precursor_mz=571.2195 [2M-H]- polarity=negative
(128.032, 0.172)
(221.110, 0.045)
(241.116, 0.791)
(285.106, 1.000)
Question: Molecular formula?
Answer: C13H16F2N2O3
Question: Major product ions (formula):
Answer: 285.106 C13H15F2N2O3-, 241.116 C12H15F2N2O-, 128.032 C6H4F2N-
Question: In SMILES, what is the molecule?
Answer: CC(C)(C)C(NC(=O)c1ccc(C(F)F)nc1)C(=O)O
Question: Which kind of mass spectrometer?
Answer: Bruker timsTOF Pro 2
Question: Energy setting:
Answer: 40 eV
Question: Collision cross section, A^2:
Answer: 230.8
